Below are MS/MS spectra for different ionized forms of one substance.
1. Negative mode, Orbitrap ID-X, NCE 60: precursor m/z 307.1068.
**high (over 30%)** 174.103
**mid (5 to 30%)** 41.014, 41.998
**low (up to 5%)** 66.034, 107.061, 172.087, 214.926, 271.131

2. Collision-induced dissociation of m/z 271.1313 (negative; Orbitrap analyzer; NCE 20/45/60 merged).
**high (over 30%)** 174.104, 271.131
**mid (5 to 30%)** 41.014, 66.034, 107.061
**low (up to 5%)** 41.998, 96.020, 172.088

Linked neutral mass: 272.1374 from 307.1068 as [M+Cl]-; 272.1386 from 271.1313 as [M-H]-
Question: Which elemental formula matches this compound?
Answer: C13H16N6O
Question: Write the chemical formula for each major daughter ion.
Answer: from the [M-H]- precursor, 174.104 C10H12N3-; 172.088 C10H10N3-; 41.998 CNO-
Question: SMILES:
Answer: O=c1[nH]nc(CNc2nc(C3CC3)nc3c2CCC3)[nH]1
